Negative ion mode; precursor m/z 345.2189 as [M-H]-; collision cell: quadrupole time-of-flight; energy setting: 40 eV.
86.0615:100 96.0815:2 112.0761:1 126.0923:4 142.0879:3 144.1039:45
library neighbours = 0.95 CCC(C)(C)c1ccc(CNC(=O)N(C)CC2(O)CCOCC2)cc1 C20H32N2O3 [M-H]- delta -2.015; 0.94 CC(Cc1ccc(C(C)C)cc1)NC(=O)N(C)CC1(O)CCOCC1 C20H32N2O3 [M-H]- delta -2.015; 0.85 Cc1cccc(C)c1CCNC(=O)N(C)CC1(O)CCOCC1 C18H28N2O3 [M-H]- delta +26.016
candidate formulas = C20H30N2O3 (+1.5 ppm), C20H30F4 (-6.3 ppm), C18H29F3N2O (+8.6 ppm), C17H31F5O (-9.6 ppm); 19 CHNOPSFCl formulas within 10 ppm
formula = C20H30N2O3
fragments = 144.1039 C7H14NO2-, 126.0923 C7H12NO-, 86.0615 C4H8NO-
smiles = CN(CC1(O)CCOCC1)C(=O)NCC1(C)CCCc2ccccc21
name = 3-[(4-hydroxyoxan-4-yl)methyl]-3-methyl-1-[(1-methyl-1,2,3,4-tetrahydronaphthalen-1-yl)methyl]urea
